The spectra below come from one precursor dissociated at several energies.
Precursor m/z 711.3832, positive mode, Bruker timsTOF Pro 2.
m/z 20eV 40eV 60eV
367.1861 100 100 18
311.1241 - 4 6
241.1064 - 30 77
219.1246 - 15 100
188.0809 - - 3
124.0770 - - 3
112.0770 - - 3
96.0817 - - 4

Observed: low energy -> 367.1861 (C17H24N6NaO2+) base peak; high energy -> 219.1246 (C11H15N4O+) base peak.
1. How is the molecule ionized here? [2M+Na]+
2. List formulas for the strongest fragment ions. 367.1861 C17H24N6NaO2+; 241.1064 C11H14N4NaO+; 219.1246 C11H15N4O+
3. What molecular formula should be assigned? C17H24N6O2
4. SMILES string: CC(C)(C)c1noc(CN2CCC(C(=O)Nc3ncccn3)CC2)n1
